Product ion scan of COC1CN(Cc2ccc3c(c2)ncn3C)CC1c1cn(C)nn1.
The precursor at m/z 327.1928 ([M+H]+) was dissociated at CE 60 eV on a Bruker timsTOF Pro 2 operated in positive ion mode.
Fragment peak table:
(89.040,2) / (91.055,10) "C7H7+" / (117.058,6)
(118.066,11) / (128.051,3) "C9H6N+" / (144.069,17) "C9H8N2+"
(145.077,100) "C9H9N2+"
